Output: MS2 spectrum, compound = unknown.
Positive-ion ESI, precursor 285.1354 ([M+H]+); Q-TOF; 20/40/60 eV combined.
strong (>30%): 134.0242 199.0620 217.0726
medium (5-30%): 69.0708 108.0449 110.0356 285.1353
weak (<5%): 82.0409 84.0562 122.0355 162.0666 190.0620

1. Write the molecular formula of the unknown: C15H16N4O2
2. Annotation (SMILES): Cc1oc(C#N)cc1C(=O)Nc1ccnn1C(C)C1CC1
